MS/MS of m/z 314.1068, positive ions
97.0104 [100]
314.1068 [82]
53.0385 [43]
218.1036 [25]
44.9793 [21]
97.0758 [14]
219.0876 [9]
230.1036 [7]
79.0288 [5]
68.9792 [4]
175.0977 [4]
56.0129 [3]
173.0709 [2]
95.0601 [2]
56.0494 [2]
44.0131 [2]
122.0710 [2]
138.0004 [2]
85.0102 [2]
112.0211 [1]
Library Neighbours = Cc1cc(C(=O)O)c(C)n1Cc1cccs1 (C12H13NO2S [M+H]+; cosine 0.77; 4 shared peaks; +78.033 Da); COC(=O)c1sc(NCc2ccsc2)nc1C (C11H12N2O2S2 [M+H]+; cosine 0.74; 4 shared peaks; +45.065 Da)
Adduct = [M+H]+
Candidate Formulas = C15H15N5OS (-0.7 ppm), C13H17FN3O3P (+1.2 ppm), C10H15F4N5S (+3.5 ppm), C14H19NO5S (+3.6 ppm); 22 CHNOPSFCl formulas within 5 ppm
Formula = C15H15N5OS
Fragments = 230.1036 C11H12N5O+; 218.1036 C10H12N5O+; 97.0758 C5H9N2+; 97.0104 C5H5S+; 79.0288 C4H3N2+
Rdbe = 11
Smiles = Cc1cc(C)n(-c2ccc(C(=O)NCc3cccs3)nn2)n1
Instrument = Orbitrap ID-X, MSn scans merged into one pseudo-MS2
Collision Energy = stepped or merged NCE 20/40/45/60
